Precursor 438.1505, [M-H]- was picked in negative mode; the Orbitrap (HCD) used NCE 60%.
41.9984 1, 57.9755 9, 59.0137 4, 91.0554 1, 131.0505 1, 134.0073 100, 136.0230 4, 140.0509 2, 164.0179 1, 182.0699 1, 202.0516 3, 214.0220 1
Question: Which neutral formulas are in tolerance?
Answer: C14H32Cl2FN5O3S (-2.1 ppm), C14H27FN7O4PS (+2.5 ppm), C23H25N3O4S (+2.7 ppm), C18H31FNO6PS (-3.6 ppm), C18H32Cl2N3O3P (+4.4 ppm); 96 CHNOPSFCl formulas within 5 ppm
Question: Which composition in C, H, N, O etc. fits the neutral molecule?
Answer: C23H25N3O4S
Question: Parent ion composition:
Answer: C23H24N3O4S-
Question: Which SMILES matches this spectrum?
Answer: O=C(NC(Cc1ccccc1)C(=O)N1CCCC1)C(O)C(O)c1nc2ccccc2s1
